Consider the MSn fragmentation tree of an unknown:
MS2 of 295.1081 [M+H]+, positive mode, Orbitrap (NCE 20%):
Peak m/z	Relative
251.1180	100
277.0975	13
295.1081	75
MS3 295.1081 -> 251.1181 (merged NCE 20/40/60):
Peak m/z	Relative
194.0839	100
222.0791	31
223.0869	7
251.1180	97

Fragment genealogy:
C17H15N2O3+ -(CO2)-> C16H15N2O+
Q: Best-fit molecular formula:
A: C17H14N2O3
Q: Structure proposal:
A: c1(-c2ccncc2)ccc2c(=O)c(C(=O)O)cn(CC)c2c1
Q: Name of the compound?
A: Rosoxacin
